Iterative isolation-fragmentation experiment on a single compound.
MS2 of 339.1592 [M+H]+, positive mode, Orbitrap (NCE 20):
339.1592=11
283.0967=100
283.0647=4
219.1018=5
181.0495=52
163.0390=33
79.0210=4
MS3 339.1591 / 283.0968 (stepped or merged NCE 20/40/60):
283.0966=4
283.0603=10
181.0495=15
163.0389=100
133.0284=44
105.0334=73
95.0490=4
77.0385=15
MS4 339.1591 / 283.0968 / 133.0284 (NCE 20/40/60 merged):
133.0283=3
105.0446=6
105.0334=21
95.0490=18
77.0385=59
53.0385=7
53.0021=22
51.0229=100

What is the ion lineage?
C21H23O4+, minus C4H8 gives C17H15O4+, minus C9H10O2 gives C8H5O2+
1. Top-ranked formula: C21H22O4
2. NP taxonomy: Shikimates and Phenylpropanoids; Flavonoids
3. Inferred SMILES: COc1ccc(C(=O)C=Cc2ccc(O)cc2)c(O)c1CC=C(C)C
4. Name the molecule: 4-Hydroxyderricin
